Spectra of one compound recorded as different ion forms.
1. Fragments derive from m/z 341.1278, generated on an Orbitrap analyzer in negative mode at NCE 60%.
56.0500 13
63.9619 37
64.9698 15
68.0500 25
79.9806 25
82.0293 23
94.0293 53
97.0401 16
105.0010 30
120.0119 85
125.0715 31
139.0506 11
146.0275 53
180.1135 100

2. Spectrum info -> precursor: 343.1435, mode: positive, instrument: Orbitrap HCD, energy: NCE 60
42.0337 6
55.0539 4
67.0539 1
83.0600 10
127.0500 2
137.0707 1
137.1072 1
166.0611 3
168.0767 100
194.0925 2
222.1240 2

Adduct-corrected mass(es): 342.1351 from 341.1278 as [M-H]-; 342.1362 from 343.1435 as [M+H]+.
Question: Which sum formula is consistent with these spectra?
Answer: C14H22N4O4S
Question: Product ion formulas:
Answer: from the [M+H]+ precursor, 168.0767 C7H10N3O2+, 166.0611 C7H8N3O2+, 83.0600 C4H7N2+, 55.0539 C4H7+, 42.0337 C2H4N+
Question: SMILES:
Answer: C1CC1S(=O)(=O)NC1CCN(c2cn(C)c(=O)n(C)c2=O)CC1
